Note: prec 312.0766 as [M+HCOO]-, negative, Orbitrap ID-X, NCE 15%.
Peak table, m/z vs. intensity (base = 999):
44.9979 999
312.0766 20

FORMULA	C12H14ClN3O2
GROUPS	alcohol, pyrimidine, aryl chloride
SMILES	OCC1CC(n2ccc3c(Cl)ncnc32)CC1O
